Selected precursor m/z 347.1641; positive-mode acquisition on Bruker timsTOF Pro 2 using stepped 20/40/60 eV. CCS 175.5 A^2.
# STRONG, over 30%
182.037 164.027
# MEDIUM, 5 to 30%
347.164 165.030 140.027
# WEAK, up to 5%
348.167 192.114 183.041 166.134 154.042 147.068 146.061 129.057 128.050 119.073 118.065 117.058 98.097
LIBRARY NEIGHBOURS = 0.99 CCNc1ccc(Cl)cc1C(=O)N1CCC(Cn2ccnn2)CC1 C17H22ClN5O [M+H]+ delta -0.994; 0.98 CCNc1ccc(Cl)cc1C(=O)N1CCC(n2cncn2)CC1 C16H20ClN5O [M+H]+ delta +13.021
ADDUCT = [M+H]+
CANDIDATE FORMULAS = C21H24F2S (+0.4 ppm), C15H26N2O5S (+1.7 ppm), C18H23ClN4O (+2.3 ppm), C13H29ClFN2O3P (-5.8 ppm), C18H28F2S2 (-9.3 ppm); 63 CHNOPSFCl formulas within 10 ppm
FORMULA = C18H23ClN4O
SMILES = CCNc1ccc(Cl)cc1C(=O)N1CCC(Cn2cccn2)CC1
